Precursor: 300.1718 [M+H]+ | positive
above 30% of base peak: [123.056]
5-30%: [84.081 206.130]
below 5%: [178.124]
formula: C17H21N3O2
groups: amide, benzene ring, pyrrolidine, pyrazole
smiles: C1(COc2ccccc2)CCCN1C(=O)c1n[nH]c(C)c1C
instrument: Bruker timsTOF Pro 2
collision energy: 40 eV
ccs: 172.6
